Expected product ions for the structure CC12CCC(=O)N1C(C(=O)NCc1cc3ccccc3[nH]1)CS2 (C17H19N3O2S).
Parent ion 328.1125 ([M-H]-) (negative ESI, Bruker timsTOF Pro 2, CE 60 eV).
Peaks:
mz 85.0125 abund 5 C4H5S-
mz 85.0403 abund 13
mz 96.0453 abund 100 C5H6NO-
mz 102.0017 abund 33 C3H4NOS-
mz 107.0372 abund 7 C6H5NO-
mz 113.0073 abund 7 C5H5OS-
mz 113.0371 abund 8
mz 116.0501 abund 45 C8H6N-
mz 120.0456 abund 13 C7H6NO-
mz 122.0616 abund 38 C7H8NO-
mz 122.0715 abund 9
mz 123.0268 abund 6
mz 128.9911 abund 5
mz 129.0589 abund 25 C9H7N-
mz 130.0691 abund 6 C6H12NS-
mz 141.0452 abund 5
mz 143.0608 abund 8 C9H7N2-
mz 145.0771 abund 17 C9H9N2-
mz 165.0648 abund 4 C8H9N2O2-
